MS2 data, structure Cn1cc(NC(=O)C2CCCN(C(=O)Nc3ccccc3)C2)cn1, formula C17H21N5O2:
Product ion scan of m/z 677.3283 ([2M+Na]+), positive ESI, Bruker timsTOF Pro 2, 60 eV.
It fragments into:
m/z (Th)	RelativeIntensity	assignment
350.160	1000	C17H21N5NaO2+
231.122	342	C10H16N4NaO+
237.113	53
99.093	33	C5H11N2+
Collision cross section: 246.0
